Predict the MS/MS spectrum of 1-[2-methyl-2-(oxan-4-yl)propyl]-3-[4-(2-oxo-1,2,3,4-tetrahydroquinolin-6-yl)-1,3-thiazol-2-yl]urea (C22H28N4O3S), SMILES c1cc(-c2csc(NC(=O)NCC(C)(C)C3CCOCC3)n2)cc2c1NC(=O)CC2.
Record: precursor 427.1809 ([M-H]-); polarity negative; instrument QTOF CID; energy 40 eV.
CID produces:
171.057	7
184.064	3
189.013	3
190.033	2
217.045	100	C11H9N2OS-
244.055	56	C12H10N3OS-
